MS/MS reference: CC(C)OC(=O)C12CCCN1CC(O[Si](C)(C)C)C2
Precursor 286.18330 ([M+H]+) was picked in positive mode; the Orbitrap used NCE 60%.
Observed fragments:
# m/z Abund
80.04912 7
108.08034 100
198.13037 19
